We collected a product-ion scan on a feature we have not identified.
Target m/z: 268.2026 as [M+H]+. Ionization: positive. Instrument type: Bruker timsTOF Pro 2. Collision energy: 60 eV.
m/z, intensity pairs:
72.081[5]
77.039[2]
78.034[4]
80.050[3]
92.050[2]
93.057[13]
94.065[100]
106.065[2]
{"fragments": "94.065 C6H8N+; 93.057 C6H7N+; 72.081 C4H10N+", "formula": "C14H25N3O2", "groups": "alcohol, urea", "smiles": "CC(CCc1cccn1C)NC(=O)NCC(C)(C)O"}
